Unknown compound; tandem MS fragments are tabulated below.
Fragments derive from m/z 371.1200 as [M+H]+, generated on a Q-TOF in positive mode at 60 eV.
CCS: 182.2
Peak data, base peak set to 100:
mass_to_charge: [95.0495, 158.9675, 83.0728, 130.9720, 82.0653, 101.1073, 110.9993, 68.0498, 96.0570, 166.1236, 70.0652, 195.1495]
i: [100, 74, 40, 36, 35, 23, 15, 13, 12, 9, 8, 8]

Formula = C17H23ClN2O3S
Smiles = NCC1CCN(C(=O)C2(S(=O)(=O)c3ccc(Cl)cc3)CCCC2)C1
